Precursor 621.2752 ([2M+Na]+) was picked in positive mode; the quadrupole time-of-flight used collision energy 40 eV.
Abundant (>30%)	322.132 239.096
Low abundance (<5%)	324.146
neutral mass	299.1434
formula	C17H18FN3O
fragments	239.096 C13H13FN2Na+
smiles	CN(C(=O)NCC=C)C(c1cccc(F)c1)c1ccccn1
